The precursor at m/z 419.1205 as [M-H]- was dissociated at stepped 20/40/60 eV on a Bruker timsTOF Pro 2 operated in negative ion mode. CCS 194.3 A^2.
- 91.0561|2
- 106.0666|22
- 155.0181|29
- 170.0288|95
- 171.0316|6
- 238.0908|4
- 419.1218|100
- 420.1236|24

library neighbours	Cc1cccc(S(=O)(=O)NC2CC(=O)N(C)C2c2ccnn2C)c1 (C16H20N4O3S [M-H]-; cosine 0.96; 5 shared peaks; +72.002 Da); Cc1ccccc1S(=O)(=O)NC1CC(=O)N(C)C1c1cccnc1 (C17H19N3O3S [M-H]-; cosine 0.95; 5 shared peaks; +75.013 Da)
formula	C21H25ClN2O3S
fragments	238.0908 C12H16NO2S-, 170.0288 C7H8NO2S-, 155.0181 C7H7O2S-, 106.0666 C7H8N-
groups	amide; sulfonamide; benzene ring; piperidine; aryl chloride
smiles	Cc1ccc(S(=O)(=O)N2CCC(C(=O)NC(C)c3ccc(Cl)cc3)CC2)cc1
name	N-[1-(4-chlorophenyl)ethyl]-1-(4-methylbenzenesulfonyl)piperidine-4-carboxamide
